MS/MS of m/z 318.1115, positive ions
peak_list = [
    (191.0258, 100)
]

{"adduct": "[M+H]+", "formula": "C15H16ClN5O", "fragments": "191.0258 C11H8ClO+", "groups": "benzene ring, furan, aryl chloride", "smiles": "CCCn1nnnc1NCc1ccc(-c2ccccc2Cl)o1", "instrument": "Orbitrap ID-X", "collision_energy": "NCE 20"}
